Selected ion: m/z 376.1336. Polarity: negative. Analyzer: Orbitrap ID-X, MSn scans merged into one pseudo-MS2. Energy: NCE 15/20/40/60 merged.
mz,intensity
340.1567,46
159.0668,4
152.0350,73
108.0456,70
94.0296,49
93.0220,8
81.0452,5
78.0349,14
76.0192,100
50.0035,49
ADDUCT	[M+Cl]-
NEUTRAL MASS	341.1640
FORMULA	C21H19N5
FRAGMENTS	340.1567 C21H18N5-, 81.0452 C4H5N2-, 50.0035 C3N-
SMILES	Cc1nccn1-c1cc(NC(c2ccccc2)c2ccccc2)ncn1
